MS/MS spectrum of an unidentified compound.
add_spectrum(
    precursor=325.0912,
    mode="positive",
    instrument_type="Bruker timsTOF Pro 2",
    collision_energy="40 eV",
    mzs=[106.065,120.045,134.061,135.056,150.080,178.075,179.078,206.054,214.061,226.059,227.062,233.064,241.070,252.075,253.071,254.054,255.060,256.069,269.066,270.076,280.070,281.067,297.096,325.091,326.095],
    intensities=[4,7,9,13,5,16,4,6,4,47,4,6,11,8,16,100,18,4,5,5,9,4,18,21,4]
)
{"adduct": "[M+H]+", "formula": "C14H11F3N4O2", "smiles": "C(F)(F)(F)c1ccnc(Nc2ccc3c(c2)NC(=O)C(C)O3)n1", "name": "2-methyl-6-{[4-(trifluoromethyl)pyrimidin-2-yl]amino}-3,4-dihydro-2H-1,4-benzoxazin-3-one"}
